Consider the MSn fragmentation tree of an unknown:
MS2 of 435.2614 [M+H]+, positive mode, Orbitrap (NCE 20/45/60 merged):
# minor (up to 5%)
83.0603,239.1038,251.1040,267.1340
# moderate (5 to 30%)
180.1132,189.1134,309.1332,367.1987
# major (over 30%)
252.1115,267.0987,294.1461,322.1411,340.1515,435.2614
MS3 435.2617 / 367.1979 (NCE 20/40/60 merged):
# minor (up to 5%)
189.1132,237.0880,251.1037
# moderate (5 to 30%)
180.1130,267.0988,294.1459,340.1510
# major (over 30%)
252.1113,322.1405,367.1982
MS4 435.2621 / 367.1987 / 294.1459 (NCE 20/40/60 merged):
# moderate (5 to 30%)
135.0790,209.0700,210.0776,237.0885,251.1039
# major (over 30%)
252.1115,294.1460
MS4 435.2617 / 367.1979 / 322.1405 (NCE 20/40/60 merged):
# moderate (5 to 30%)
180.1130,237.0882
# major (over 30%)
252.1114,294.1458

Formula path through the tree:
C23H31N8O+, minus C5H8 gives C18H23N8O+, minus C3H7NO gives C15H16N7+
C23H31N8O+, minus C5H8 gives C18H23N8O+, minus C2H7N gives C16H16N7O+
- Candidate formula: C23H30N8O
- Class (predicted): Diazinanes / Piperazines
- Give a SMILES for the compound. CN(C)C(=O)c1cc2cnc(Nc3ccc(N4CCNCC4)cn3)nc2n1C1CCCC1
- Identity: Ribociclib
